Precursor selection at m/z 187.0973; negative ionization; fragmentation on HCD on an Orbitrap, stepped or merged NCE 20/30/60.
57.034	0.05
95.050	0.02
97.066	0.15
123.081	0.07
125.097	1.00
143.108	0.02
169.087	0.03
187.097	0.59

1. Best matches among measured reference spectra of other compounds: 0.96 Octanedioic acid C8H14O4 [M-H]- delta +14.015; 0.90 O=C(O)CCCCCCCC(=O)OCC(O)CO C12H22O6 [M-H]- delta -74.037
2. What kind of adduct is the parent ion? [M-H]-
3. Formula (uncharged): C9H16O4
4. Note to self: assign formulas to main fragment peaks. 125.097 C8H13O-; 123.081 C8H11O-; 97.066 C6H9O-; 57.034 C3H5O-
5. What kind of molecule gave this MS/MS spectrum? Fatty acids and conjugates
6. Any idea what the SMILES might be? OC(=O)CCCCCCCC(=O)O
7. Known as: azelaic acid
8. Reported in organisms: Homo sapiens, Fritillaria monantha, among others
